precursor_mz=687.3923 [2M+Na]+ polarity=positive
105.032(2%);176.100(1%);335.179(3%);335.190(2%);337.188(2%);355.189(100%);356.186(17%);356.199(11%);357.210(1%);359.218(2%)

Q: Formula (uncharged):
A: C18H25FN4O
Q: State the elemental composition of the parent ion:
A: C36H50F2N8NaO2+
Q: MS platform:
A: Bruker timsTOF Pro 2
Q: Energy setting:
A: 60 eV
Q: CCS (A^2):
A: 250.9
